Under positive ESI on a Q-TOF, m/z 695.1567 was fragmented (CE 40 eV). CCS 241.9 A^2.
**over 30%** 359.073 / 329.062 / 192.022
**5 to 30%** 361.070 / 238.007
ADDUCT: [2M+Na]+
FORMULA: C17H17FO4S
RDBE: 9
SMILES: c1ccc(OC)cc1CS(=O)Cc1cc(F)cc2c1OCOC2
NAME: 6-fluoro-8-{[(3-methoxyphenyl)methanesulfinyl]methyl}-2,4-dihydro-1,3-benzodioxine
